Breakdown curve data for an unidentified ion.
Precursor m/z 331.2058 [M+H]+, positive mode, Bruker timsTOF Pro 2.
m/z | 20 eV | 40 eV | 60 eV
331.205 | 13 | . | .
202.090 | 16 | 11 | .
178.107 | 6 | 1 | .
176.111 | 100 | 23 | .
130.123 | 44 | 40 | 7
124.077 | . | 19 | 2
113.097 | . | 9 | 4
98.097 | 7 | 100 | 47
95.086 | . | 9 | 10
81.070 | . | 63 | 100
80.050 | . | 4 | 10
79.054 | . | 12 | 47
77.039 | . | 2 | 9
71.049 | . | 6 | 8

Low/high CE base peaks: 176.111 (C8H18NOS+) / 81.070 (C6H9+).
Question: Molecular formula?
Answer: C16H30N2O3S
Question: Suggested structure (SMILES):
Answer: CCS(=O)C1CCCCC1NC(=O)NCCC1CCCCO1
